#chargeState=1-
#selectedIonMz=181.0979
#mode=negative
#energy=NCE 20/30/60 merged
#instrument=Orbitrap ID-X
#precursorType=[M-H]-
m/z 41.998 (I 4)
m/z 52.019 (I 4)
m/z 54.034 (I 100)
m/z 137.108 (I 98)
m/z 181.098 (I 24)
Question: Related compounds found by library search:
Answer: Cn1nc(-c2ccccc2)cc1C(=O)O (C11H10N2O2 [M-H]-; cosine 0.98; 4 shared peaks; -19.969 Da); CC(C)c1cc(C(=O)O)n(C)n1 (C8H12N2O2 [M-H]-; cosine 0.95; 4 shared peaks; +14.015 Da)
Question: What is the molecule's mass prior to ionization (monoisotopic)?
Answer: 182.1055
Question: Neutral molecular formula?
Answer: C9H14N2O2
Question: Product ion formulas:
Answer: 137.108 C8H13N2-
Question: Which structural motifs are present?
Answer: carboxylic acid, pyrazole
Question: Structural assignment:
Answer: Cn1nc(C(C)(C)C)cc1C(=O)O
